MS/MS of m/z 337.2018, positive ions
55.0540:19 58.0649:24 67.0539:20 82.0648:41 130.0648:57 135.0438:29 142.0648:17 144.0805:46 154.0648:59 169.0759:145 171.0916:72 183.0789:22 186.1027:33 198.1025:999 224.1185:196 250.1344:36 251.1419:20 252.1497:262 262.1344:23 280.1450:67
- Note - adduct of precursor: [M+H]+
- Formulas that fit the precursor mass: C20H32S2 (-0.1 ppm), C12H28N6O3S (+0.5 ppm), C20H24N4O (-1.5 ppm), C19H28O5 (+2.5 ppm), C17H25FN4O2 (-4.9 ppm); 13 CHNOPSFCl formulas within 5 ppm
- Identify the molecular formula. C20H24N4O
- Which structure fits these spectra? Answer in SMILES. Cc1ccccc1-c1ccc(N2CCC(C(=O)NC3CC3)CC2)nn1
- Instrument: Orbitrap ID-X
- CE: NCE 60
